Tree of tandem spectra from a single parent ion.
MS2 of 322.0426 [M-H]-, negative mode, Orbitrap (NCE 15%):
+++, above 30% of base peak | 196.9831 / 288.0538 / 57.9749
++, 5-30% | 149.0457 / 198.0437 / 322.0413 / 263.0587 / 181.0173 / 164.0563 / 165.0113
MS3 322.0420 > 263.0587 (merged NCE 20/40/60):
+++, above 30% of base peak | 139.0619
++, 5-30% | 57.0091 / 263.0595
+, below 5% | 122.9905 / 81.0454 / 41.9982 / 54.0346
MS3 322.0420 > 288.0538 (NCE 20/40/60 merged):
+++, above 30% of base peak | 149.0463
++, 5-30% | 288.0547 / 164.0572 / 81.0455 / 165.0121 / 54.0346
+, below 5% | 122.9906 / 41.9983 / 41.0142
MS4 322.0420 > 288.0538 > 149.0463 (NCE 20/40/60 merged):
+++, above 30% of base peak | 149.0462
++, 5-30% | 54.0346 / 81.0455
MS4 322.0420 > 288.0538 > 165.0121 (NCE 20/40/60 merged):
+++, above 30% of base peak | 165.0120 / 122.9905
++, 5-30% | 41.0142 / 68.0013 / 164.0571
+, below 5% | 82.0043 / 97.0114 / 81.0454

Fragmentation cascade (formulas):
C12H12N5O2S2- -(H2S)-> C12H10N5O2S-
Question: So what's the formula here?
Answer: C12H13N5O2S2
Question: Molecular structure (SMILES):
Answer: Cn1nccc1C(=O)NC(=S)NNC(=O)Cc1cccs1
